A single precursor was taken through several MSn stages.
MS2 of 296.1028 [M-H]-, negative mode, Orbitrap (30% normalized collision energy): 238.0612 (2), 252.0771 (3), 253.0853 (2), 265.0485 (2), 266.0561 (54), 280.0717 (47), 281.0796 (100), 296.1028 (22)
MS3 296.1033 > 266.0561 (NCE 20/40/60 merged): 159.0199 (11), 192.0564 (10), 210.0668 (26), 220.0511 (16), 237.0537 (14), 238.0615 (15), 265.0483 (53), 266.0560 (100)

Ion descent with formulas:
C16H14N3O3- -(C2H6)-> C14H8N3O3-
- What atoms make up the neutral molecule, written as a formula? C16H15N3O3
- What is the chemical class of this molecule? Diazanaphthalenes / Benzodiazines
- Structure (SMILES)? COc1cc2ncnc(Nc3cccc(O)c3)c2cc1OC
- What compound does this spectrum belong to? whi-p180
